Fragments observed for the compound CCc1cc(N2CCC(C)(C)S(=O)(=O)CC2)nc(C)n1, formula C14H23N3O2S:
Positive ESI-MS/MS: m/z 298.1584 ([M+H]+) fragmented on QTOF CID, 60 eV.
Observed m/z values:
mz <- c(80.0498, 96.0681, 97.0765, 107.0607, 121.0763, 122.0840, 137.1074, 138.1026, 150.1028, 161.1070, 162.1026, 164.1187, 166.1339, 176.1187, 204.1505, 218.1647)
int <- c(13, 6, 22, 44, 7, 29, 19, 8, 100, 6, 14, 36, 13, 9, 11, 6)
ann <- c(NA, NA, NA, "C6H7N2+", "C7H9N2+", "C7H10N2+", NA, "C7H12N3+", "C8H12N3+", "C10H13N2+", "C9H12N3+", "C9H14N3+", "C9H16N3+", "C10H14N3+", "C12H18N3+", "C13H20N3+")
